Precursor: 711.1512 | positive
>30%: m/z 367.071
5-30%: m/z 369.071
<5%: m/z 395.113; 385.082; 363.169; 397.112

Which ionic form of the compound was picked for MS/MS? [2M+Na]+
What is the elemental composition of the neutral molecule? C15H15F3N2O2S
Which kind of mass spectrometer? Bruker timsTOF Pro 2
CE: stepped 20/40/60 eV
Collision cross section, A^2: 252.8
